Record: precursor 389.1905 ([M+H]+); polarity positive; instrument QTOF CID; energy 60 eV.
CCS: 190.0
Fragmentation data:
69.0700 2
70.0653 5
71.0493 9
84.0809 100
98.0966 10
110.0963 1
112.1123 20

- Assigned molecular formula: C21H28N2O3S
- Deduced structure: c1sc(C2CCCO2)nc1COc1ccc(OCCN2CCCCC2)cc1
